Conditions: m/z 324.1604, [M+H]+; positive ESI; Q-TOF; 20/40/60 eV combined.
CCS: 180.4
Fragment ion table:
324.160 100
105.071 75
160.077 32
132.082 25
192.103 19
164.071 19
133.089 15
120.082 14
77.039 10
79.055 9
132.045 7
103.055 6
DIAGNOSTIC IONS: 77.039 = phenyl
FORMULA: C20H21NO3
RDBE: 11
GROUPS: ester, amide, methoxy, benzene ring
NAME: methyl 1-[2-(4-methylphenyl)acetyl]-1,2,3,4-tetrahydroquinoline-5-carboxylate
SMILES: COC(=O)c1cccc2c1CCCN2C(=O)Cc1ccc(C)cc1
